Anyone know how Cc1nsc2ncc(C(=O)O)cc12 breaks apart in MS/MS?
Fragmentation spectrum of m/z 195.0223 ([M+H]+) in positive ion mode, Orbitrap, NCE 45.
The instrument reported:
82.9948 12
96.0442 2
110.0057 23
118.0524 2
122.0057 2
124.0214 4
128.0163 14
135.9850 2
149.0165 9 C7H5N2S+
151.0322 24 C7H7N2S+
167.0271 100 C7H7N2OS+
168.0111 4
195.0220 58 C8H7N2O2S+
